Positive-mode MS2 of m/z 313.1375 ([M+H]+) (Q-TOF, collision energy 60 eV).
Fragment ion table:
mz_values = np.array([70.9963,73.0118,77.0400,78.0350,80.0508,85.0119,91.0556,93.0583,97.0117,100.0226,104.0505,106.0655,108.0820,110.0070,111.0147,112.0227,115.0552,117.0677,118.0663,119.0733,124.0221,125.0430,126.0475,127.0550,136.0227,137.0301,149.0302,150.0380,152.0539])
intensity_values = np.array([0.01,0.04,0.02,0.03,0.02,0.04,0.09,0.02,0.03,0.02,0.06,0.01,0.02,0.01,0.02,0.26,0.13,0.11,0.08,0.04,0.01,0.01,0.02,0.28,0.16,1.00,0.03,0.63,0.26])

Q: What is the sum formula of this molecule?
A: C18H20N2OS
Q: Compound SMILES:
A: c1ccccc1C1CC1C(=O)NC(c1ncc(C)s1)C1CC1
